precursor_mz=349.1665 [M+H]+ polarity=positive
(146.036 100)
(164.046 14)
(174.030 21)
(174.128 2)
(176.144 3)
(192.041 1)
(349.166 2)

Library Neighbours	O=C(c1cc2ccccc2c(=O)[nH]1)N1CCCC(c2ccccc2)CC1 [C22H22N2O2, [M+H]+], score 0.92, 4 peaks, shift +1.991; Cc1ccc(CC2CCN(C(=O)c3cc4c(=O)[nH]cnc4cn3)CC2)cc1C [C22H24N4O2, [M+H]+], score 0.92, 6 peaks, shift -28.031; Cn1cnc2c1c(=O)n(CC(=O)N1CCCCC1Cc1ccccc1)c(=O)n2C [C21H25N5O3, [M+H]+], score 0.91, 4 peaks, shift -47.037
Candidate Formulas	C20H20N4O2 (+1.7 ppm), C16H29Cl2F3 (-1.8 ppm), C9H26ClFN8OS (-8.8 ppm); 64 CHNOPSFCl formulas within 10 ppm
Formula	C20H20N4O2
Smiles	c12cc(C(=O)N3CCC(Cc4ccccc4)CC3)ncc1nc[nH]c2=O
Instrument	Bruker timsTOF Pro 2
Collision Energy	40 eV
Ccs	188.0
